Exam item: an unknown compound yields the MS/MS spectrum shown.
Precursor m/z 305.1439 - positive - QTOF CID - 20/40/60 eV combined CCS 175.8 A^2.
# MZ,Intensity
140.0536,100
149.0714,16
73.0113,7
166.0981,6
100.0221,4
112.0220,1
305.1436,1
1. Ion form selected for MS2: [M+H]+
2. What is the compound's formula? C15H20N4OS
3. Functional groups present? amide, pyrazole, thiazole
4. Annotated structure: Cc1cnc(C(C)(C)NC(=O)c2cc3n(n2)CCCC3)s1
5. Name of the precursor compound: N-[2-(5-methyl-1,3-thiazol-2-yl)propan-2-yl]-4H,5H,6H,7H-pyrazolo[1,5-a]pyridine-2-carboxamide
